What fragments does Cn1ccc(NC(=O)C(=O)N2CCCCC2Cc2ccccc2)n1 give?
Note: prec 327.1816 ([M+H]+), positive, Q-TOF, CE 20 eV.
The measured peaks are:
202.124|100% = C13H16NO+,327.182|69% = C18H23N4O2+,176.144|30% = C12H18N+,124.051|18% = C5H6N3O+,98.072|8% = C4H8N3+,152.046|3% = C6H6N3O2+
CCS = 174.7
